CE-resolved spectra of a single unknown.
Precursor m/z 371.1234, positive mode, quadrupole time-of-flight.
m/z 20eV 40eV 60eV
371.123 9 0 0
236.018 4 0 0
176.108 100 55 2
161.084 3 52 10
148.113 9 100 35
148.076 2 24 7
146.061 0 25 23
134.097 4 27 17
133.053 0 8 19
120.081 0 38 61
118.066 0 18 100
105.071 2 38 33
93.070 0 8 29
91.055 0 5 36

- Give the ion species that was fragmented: [M+H]+
- What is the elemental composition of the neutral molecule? C20H19FN2O2S
- Best-matching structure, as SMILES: CCN(C(=O)Cn1c(-c2ccccc2F)csc1=O)c1ccccc1C
